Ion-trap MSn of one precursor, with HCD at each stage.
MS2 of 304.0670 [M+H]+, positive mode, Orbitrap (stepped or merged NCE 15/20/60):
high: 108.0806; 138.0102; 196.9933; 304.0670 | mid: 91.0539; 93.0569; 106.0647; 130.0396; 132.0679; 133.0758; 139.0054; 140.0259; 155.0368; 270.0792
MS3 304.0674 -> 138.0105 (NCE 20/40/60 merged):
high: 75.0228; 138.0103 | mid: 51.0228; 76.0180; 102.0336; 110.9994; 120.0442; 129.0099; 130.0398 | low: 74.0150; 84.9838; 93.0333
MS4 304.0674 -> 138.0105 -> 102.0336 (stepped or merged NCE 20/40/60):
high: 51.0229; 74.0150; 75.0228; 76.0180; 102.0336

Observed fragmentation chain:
C15H15ClN3S+ -(C8H10N2S)-> C7H5ClN+ -(ClH)-> C7H4N+
Neutral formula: C15H14ClN3S. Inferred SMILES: C(=NNC(=S)Nc1ccc(C)cc1)c1ccccc1Cl.
